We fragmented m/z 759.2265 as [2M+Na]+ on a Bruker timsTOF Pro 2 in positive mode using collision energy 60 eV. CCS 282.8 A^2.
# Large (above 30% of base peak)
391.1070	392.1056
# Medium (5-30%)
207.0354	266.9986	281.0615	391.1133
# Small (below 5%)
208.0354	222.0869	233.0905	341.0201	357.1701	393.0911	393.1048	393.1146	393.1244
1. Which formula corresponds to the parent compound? C20H17FN2O4
2. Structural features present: amide, benzene ring, furan, aryl fluoride
3. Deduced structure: C(C)Oc1ccc(NC(=O)c2ccc(-c3ccc(F)cc3)o2)c(C(N)=O)c1
